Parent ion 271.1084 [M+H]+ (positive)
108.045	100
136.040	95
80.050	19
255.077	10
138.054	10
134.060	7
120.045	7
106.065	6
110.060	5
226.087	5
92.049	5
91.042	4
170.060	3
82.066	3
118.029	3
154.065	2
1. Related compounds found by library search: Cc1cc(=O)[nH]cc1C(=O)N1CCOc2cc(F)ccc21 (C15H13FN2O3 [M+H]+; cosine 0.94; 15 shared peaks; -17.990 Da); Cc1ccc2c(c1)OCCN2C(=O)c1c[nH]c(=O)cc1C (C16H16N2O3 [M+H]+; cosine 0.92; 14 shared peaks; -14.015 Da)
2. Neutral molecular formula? C15H14N2O3
3. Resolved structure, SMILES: Cc1cc(=O)[nH]cc1C(=O)N1CCOc2ccccc21
4. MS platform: Bruker timsTOF Pro 2
5. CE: 40 eV
6. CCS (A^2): 161.7
